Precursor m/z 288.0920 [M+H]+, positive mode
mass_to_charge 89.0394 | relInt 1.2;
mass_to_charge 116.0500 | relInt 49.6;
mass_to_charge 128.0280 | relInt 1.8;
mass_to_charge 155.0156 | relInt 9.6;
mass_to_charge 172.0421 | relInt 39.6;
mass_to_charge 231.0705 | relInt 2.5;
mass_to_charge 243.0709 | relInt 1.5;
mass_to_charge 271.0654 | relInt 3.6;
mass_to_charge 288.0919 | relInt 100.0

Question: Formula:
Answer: C13H13N5OS
Question: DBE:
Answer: 10
Question: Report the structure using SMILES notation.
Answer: Cc1nnc(SCc2ccc(C#N)cc2)n1CC(N)=O
Question: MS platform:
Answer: Bruker timsTOF Pro 2
Question: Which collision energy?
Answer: 20 eV
Question: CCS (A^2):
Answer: 166.8
